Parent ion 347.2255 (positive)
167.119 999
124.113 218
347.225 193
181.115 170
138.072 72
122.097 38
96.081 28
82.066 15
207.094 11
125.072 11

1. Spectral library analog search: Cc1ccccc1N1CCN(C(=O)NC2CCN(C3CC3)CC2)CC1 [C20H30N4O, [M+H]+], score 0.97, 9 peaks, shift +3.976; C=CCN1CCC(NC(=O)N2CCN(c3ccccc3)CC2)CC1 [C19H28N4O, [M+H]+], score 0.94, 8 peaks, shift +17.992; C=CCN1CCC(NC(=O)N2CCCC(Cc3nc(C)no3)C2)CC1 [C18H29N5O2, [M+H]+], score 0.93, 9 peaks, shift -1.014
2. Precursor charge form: [M+H]+
3. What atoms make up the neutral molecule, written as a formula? C19H27FN4O
4. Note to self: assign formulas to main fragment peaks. 181.115 C10H14FN2+, 167.119 C9H15N2O+, 138.072 C8H9FN+, 124.113 C8H14N+
5. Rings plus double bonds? 8
6. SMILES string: O=C(NC1CCN(C2CC2)CC1)N1CCN(c2ccccc2F)CC1
7. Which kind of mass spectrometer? Bruker timsTOF Pro 2
8. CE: 20/40/60 eV combined
